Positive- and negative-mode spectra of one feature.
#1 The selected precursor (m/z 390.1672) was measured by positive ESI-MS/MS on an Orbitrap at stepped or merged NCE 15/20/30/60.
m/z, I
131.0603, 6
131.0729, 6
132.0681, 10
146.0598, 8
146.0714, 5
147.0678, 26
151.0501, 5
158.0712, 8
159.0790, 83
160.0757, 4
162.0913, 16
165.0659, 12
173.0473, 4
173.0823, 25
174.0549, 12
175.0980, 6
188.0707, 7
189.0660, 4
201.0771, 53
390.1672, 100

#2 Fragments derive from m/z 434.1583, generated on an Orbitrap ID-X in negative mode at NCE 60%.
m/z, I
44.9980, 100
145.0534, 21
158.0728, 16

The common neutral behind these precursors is 389.1599 from 390.1672 as [M+H]+, 389.1601 from 434.1583 as [M+HCOO]-.
- Best-fit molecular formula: C20H19N7O2
- Assign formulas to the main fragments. from the [M+HCOO]- precursor, 158.0728 C9H8N3-
- Proposed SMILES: COc1ccc(-n2nnc(C(=O)NCc3ccnc(-n4ccnc4)c3)c2C)cc1
